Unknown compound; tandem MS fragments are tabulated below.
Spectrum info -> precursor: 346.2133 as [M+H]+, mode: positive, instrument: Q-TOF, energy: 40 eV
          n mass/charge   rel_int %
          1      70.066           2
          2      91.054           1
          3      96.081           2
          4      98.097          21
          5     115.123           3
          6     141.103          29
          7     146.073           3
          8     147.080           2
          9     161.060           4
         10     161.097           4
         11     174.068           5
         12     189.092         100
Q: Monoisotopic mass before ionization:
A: 345.2052
Q: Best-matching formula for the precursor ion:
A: C19H28N3O3+
Q: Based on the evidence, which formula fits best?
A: C19H27N3O3
Q: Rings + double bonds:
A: 8
Q: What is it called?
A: 3-[1-(5-methoxy-3-methyl-1-benzofuran-2-yl)ethyl]-1-(1-methylpiperidin-4-yl)urea
Q: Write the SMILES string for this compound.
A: COc1ccc2oc(C(C)NC(=O)NC3CCN(C)CC3)c(C)c2c1
